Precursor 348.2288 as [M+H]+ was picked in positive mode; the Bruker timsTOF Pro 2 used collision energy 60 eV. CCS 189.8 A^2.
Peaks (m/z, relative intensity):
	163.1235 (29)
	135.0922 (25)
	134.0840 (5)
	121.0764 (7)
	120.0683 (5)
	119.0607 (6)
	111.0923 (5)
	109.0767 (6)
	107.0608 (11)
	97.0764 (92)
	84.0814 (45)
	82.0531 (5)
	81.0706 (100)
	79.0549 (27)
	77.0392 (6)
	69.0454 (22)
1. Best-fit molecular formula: C19H29N3O3
2. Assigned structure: CCn1ccnc1C1CCCCN1C(=O)C1CCC(C(=O)OC)CC1
